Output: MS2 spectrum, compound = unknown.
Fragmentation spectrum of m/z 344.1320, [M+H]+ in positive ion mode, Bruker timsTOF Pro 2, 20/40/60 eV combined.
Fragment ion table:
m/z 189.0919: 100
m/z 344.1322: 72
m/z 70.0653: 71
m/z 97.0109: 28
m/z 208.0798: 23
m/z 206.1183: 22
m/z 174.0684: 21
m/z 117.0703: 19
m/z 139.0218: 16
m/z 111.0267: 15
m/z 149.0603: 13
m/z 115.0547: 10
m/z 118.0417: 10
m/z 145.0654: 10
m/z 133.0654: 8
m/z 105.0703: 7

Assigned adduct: [M+H]+. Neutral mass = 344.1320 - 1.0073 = 343.1247 Da.
Note: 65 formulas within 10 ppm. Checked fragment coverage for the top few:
C12H21N7OS2 -0.5 ppm, 100%
C19H21NO3S +1.5 ppm, 100%
C16H22FNO4S -1.8 ppm, 100%
C14H22ClN5OS +4.0 ppm, 100%
C13H22N5O2PS +4.5 ppm, 100%
Coverage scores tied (C19H21NO3S, C12H21N7OS2); formula set to C19H21NO3S (+1.5 ppm, RDBE 10).
What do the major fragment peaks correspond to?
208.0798 C11H14NOS+, loss of C8H8O2
206.1183 C12H16NO2+, loss of C7H6OS
189.0919 C12H13O2+, loss of C7H9NOS
97.0109 C5H5S+, loss of C14H17NO3
70.0653 C4H8N+, loss of C15H14O3S; pyrrolinium (proline/pyrrolidine immonium)
Q: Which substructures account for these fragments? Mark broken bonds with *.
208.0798 *C1CCCN1C(=O)CCc1ccsc1
206.1183 *N1CCCC1c1cccc2c1OCCO2
189.0919 *CCCC(*)c1cccc2c1OCCO2
97.0109 *Cc1ccsc1
Match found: C19H21NO3S / O=C(CCc1ccsc1)N1CCCC1c1cccc2c1OCCO2
